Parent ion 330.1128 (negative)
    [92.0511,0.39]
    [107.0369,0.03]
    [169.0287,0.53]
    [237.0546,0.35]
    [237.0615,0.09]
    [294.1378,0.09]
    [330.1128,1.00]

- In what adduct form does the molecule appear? [M-H]-
- Neutral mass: 331.1200
- Elemental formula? C16H18ClN5O
- Major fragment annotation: 294.1378 C16H16N5O-, 237.0546 C10H10ClN4O-, 169.0287 C6H6ClN4-, 92.0511 C6H6N-
- List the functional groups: amide, benzene ring, piperidine, pyrimidine, aryl chloride
- Connectivity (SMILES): Nc1ncnc(N2CCCC(C(=O)Nc3ccccc3)C2)c1Cl
- Instrument: Bruker timsTOF Pro 2
- Collision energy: 20/40/60 eV combined
- Collision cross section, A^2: 179.8
